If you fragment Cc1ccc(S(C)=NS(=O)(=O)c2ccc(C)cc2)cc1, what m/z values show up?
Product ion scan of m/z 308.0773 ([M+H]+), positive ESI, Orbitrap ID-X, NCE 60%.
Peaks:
91.0540=69 <C7H7+>, 92.0618=6 <C7H8+>, 105.0696=3, 106.0648=2, 123.0261=12 <C7H7S+>, 137.0418=5 <C8H9S+>, 138.0496=100
